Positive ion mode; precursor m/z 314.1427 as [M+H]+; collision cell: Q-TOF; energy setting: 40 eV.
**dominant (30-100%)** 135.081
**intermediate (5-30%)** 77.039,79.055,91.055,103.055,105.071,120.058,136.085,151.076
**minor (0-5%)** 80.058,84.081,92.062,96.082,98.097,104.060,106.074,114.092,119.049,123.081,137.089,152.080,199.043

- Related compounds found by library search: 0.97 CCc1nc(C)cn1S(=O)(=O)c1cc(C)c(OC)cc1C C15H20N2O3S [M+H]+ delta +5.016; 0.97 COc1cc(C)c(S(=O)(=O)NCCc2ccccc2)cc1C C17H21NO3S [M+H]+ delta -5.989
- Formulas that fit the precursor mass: C15H23NO4S (+2.1 ppm), C17H25Cl2N (-3.1 ppm), C15H24ClN3S (-8.1 ppm), C12H25Cl2N3O2 (+9.7 ppm), C13H22F3NO2S (+9.9 ppm); 32 CHNOPSFCl formulas within 10 ppm
- Elemental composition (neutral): C15H23NO4S
- Are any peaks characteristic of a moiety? 77.039 = phenyl
- Annotation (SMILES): COc1cc(C)c(S(=O)(=O)N2CC(C)C(CO)C2)cc1C
